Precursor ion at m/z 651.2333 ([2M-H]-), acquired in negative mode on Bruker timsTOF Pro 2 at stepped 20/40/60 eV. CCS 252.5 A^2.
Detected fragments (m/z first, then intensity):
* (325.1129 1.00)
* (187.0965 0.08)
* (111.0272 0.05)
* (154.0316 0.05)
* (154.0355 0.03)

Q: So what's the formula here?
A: C17H18N4OS
Q: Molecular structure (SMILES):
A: c1ccccc1C(NC(=O)CCc1ccsc1)c1n[nH]c(C)n1
